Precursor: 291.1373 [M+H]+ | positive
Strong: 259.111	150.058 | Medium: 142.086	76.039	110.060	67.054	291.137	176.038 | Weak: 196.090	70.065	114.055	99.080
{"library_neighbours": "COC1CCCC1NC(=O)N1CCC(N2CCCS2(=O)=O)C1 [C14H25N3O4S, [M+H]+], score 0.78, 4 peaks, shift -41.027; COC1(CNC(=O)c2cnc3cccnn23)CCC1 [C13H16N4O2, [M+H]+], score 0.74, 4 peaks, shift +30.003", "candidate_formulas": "C12H22N2O4S (0.0 ppm), C12H19F5O2 (-1.7 ppm), C11H20FN4O2P (-2.6 ppm), C13H18N6S (-4.6 ppm); 13 CHNOPSFCl formulas within 5 ppm", "formula": "C12H22N2O4S", "fragments": "259.111 C11H19N2O3S+; 176.038 C6H10NO3S+; 150.058 C5H12NO2S+; 142.086 C7H12NO2+; 110.060 C6H8NO+; 67.054 C5H7+", "neutral_losses": "CH4O (methanol) to 259.111", "groups": "sulfone; methoxy; urea", "smiles": "COC1(CNC(=O)N2CCS(=O)(=O)CC2C)CCC1", "instrument": "Orbitrap ID-X", "collision_energy": "NCE 20"}
